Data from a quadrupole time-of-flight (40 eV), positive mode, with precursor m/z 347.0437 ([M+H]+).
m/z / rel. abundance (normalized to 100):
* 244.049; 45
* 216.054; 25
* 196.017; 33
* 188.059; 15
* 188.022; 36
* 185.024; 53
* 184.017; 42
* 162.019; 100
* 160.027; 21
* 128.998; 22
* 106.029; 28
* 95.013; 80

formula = C16H11ClN2O5
smiles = O=C(Nc1cc2c(cc1Cl)OCCO2)c1cc(-c2ccco2)on1
